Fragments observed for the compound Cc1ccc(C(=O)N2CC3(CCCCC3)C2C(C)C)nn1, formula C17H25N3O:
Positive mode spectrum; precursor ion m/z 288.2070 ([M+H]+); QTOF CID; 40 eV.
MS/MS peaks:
over 30%:
121.0402	150.0670	95.0860	138.0668
5 to 30%:
93.0452	67.0545	65.0389	81.0700	69.0699
up to 5%:
109.1018	93.0707	79.0545	164.0820	120.0565
CCS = 172.6
